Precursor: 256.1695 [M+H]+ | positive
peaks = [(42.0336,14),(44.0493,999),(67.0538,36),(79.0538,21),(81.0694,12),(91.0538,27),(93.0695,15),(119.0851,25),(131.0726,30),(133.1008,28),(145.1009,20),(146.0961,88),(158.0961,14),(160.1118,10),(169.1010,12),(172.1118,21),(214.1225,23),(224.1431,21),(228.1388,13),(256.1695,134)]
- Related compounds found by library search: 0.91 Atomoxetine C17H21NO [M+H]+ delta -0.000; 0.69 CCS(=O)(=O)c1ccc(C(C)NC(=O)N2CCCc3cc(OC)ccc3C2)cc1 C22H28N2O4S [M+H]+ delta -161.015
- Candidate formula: C17H21NO
- Elemental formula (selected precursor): C17H22NO+
- Product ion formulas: 146.0961 C10H12N+, 131.0726 C9H9N+, 67.0538 C5H7+
- Instrument: Orbitrap ID-X
- Which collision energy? NCE 45
